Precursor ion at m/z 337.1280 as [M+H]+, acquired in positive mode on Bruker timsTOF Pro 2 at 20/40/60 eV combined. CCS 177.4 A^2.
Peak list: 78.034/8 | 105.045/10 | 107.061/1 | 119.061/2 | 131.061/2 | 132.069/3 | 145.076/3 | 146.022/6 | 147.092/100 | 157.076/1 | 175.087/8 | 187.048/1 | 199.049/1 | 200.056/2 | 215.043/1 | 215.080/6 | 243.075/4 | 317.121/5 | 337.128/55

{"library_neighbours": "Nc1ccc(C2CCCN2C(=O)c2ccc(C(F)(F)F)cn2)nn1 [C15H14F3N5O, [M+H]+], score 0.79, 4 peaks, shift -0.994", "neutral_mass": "336.1198", "candidate_formulas": "C15H20ClF3N2O (-2.7 ppm), C16H15F3N4O (+2.8 ppm), C18H24O2S2 (-3.1 ppm), C12H21ClF4N2O2 (-6.1 ppm); 68 CHNOPSFCl formulas within 10 ppm", "formula": "C16H15F3N4O", "precursor_ion": "C16H16F3N4O+", "fragments": "175.087 C10H11N2O+, 147.092 C9H11N2+, 146.022 C6H3F3N+, 105.045 C6H5N2+, 78.034 C5H4N+", "smiles": "O=C1C(Nc2ccc(C(F)(F)F)cn2)CCCN1c1cccnc1"}
